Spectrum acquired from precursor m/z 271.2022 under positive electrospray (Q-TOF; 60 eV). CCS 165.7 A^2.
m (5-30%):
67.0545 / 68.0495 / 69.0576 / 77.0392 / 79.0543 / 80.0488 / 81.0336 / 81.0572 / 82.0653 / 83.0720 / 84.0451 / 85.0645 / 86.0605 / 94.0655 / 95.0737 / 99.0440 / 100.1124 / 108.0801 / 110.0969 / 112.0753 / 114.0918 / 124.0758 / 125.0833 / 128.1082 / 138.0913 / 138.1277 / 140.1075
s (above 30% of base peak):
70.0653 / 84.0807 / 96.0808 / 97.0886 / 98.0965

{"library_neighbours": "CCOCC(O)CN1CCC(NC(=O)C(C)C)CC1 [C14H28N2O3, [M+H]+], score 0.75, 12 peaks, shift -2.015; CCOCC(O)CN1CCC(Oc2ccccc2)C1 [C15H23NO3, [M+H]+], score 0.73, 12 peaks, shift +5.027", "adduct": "[M+H]+", "candidate_formulas": "C14H26N2O3 (+2.1 ppm), C12H23FN6 (-7.0 ppm), C7H23FN8O2 (+7.9 ppm), C14H26F4 (-7.9 ppm)", "formula": "C14H26N2O3", "groups": "amide; alcohol; tertiary amine; piperidine", "smiles": "CC(C)(O)C(O)CN1CCCC(C(=O)NC2CC2)C1"}
